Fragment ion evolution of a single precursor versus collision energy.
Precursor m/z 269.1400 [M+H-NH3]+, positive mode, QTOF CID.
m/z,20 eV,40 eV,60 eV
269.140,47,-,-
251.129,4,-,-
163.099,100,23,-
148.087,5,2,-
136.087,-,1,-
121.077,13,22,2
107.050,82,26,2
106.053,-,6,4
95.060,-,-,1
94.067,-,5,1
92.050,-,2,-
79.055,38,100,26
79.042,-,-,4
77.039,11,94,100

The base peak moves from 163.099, C8H11N4+, at the lowest energy to 77.039, C6H5+, at the highest.
1. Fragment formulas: 163.099 C8H11N4+, 121.077 C7H9N2+, 79.055 C6H7+, 77.039 C6H5+
2. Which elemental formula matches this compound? C15H19N5O
3. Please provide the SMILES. CN(C)c1ccc(-c2noc(C3CC(N)C4CC34)n2)nc1
